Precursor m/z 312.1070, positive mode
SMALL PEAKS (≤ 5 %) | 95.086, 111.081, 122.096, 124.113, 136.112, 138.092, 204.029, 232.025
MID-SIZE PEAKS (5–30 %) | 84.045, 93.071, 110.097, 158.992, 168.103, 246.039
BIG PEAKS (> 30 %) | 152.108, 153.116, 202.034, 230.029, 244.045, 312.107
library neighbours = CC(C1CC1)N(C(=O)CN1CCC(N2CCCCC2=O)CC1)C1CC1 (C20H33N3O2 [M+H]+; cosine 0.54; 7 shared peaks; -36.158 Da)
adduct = [M+H-H2O]+
formula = C15H20FNO4S
precursor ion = C15H19FNO3S+
fragments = 244.045 C10H11FNO3S+, 230.029 C9H9FNO3S+, 202.034 C8H9FNO2S+, 153.116 C9H15NO+, 84.045 C4H6NO+
rdbe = 6
groups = alcohol; sulfonamide; benzene ring; morpholine; aryl fluoride
smiles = O=S(=O)(c1ccccc1F)N1CCOCC1C1CCCC1O
name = 2-[4-(2-fluorobenzenesulfonyl)morpholin-3-yl]cyclopentan-1-ol
instrument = Bruker timsTOF Pro 2
collision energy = 20 eV
ccs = 162.2
